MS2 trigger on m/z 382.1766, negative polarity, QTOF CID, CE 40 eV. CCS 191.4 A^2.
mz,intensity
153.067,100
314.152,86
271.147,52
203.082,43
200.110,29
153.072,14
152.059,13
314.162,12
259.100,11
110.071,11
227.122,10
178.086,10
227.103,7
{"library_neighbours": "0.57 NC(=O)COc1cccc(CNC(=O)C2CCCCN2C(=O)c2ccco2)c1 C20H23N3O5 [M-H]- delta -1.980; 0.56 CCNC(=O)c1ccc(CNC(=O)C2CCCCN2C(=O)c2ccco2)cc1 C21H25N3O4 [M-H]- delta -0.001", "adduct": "[M-H]-", "formula": "C21H25N3O4", "fragments": "314.152 C17H20N3O3-, 271.147 C16H19N2O2-, 227.122 C14H15N2O-, 200.110 C13H14NO-, 153.067 C7H9N2O2-, 152.059 C7H8N2O2-", "rdbe": "11", "smiles": "CCNC(=O)c1cccc(CNC(=O)C2CCCCN2C(=O)c2ccco2)c1"}
